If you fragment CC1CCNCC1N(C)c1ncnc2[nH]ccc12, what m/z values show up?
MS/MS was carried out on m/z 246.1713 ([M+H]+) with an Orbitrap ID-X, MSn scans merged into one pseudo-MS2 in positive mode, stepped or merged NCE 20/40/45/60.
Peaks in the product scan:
major (>30%) at m/z 98.096	149.082	246.171.
moderate (5-30%) at m/z 56.049	64.018	69.070	81.045	105.045	107.048	118.040	134.059	173.082.
